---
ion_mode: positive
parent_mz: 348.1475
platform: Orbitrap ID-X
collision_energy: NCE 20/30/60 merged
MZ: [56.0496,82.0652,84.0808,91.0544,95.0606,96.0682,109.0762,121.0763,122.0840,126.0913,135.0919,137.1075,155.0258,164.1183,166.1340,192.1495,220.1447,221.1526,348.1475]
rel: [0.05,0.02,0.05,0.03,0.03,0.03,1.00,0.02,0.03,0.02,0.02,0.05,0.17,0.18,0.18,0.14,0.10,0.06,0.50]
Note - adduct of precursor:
[M+H]+
State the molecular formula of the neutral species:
C18H22ClN3O2
Give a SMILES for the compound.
CC(Oc1ccccc1Cl)C(=O)N1CCC(c2ccnn2C)CC1
